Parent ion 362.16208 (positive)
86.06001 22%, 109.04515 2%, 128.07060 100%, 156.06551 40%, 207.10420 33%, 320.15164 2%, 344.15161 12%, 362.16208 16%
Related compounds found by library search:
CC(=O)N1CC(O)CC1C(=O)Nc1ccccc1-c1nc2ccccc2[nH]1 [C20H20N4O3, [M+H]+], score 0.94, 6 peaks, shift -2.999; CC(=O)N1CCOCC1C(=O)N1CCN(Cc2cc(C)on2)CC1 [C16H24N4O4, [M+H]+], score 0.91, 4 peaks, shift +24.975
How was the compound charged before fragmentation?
[M+H]+
Calc. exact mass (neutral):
361.1550
Assigned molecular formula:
C17H20FN5O3
Inferred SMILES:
n1(Cc2ccccc2F)nnc(NC(=O)C2CC(O)CN2C(C)=O)c1C
Instrument:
Orbitrap ID-X
Which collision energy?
NCE 20
